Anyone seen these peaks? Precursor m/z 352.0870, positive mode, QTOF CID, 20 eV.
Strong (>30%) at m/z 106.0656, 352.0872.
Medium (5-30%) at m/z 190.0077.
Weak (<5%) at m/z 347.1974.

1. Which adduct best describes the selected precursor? [M+H]+
2. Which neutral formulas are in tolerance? C17H13N5O2S (+2.1 ppm), C11H21ClF3N3S2 (-5.8 ppm), C12H19FN3O4PS (-5.9 ppm); 108 CHNOPSFCl formulas within 10 ppm
3. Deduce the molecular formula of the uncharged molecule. C17H13N5O2S
4. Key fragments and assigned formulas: 190.0077 C8H4N3OS+, 106.0656 C7H8N+
5. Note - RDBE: 14
6. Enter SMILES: c1(-c2ncc(C(=O)N3CC(=O)Nc4ccccc4C3)s2)ncccn1
